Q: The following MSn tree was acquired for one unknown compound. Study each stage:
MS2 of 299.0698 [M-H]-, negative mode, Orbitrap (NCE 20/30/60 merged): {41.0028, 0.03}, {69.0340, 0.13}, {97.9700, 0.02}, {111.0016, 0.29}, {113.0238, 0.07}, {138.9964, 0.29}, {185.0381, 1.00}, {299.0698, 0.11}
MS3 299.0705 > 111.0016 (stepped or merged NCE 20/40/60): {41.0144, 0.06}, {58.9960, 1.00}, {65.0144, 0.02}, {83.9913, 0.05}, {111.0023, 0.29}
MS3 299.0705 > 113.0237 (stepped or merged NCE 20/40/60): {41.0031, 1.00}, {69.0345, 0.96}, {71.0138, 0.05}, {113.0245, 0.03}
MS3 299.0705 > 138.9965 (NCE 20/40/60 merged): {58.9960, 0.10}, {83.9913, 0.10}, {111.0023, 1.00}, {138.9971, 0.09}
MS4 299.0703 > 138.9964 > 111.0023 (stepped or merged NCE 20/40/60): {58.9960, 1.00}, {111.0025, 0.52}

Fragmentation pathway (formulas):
C12H15N2O5S- -(C8H12O5)-> C4H3N2S-
C12H15N2O5S- -(C7H10N2O2S)-> C5H5O3-
C12H15N2O5S- -(C7H12O4)-> C5H3N2OS- -(CO)-> C4H3N2S-
- what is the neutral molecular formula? C12H16N2O5S
- What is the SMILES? CCOC(=O)c1sc(NC(=O)CCCC(=O)O)nc1C
